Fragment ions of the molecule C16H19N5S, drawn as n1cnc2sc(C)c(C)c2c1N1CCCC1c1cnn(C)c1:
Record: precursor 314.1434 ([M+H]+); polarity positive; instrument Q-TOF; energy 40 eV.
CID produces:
strong (>30%): 135.092 [C8H11N2+]
medium (5-30%): 93.058 [C6H7N+] 94.065 [C6H8N+] 95.061 [C5H7N2+] 108.081 [C7H10N+] 120.069 [C7H8N2+] 133.076 [C8H9N2+] 192.059 [C9H10N3S+]
CCS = 172.0
